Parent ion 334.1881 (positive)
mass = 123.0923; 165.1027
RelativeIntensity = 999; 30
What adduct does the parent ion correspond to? [M+H]+. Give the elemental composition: C16H23N5O3. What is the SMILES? n1c(C)noc1COC1CN(C(=O)CC(C)c2c(C)n[nH]c2C)C1. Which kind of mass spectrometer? Bruker timsTOF Pro 2. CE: 40 eV. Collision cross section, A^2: 173.3.
